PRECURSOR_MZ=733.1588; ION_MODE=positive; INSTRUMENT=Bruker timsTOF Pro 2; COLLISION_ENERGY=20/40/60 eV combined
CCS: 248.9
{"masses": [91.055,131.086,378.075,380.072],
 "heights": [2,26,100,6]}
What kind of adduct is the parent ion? [2M+Na]+
Mass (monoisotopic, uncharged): 355.0854
Composition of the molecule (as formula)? C17H16F3NO2S
Identify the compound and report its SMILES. O=S(=O)(NC(c1ccccc1)C1CC1)c1ccccc1C(F)(F)F
